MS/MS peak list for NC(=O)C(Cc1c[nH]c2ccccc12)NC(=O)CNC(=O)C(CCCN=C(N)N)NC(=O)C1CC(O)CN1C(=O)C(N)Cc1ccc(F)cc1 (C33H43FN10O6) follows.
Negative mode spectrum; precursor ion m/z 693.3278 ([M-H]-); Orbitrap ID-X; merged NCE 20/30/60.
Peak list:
strong (>30%): 95.025 [C4H3N2O-] 130.062 [C4H8N3O2-] 243.145 286.162 [C10H20N7O3-] 415.220 450.225 693.326 [C33H42FN10O6-]
medium (5-30%): 112.051 [C4H6N3O-] 130.098 [C5H12N3O-] 225.135 226.130 268.151 373.197 528.268 [C24H34N9O5-] 564.269 [C27H34N9O5-] 651.306
